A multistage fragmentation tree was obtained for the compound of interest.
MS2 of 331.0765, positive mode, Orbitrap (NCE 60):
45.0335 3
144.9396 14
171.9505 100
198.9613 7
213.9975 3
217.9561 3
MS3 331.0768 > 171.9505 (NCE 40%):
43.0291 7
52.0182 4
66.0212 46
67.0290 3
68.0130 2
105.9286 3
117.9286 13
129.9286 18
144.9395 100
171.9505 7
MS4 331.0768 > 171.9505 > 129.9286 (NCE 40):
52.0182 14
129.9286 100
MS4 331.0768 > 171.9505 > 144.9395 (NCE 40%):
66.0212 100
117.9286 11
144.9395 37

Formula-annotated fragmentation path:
C12H20BrN4O2+ -(C8H17NO2)-> C4H3BrN3+ -(CH2N2)-> C3HBrN+
C12H20BrN4O2+ -(C8H17NO2)-> C4H3BrN3+ -(CHN)-> C3H2BrN2+
Question: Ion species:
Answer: [M+H]+
Question: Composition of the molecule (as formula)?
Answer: C12H19BrN4O2
Question: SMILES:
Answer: COCCCNC(=O)c1nc(NC(C)C)ncc1Br
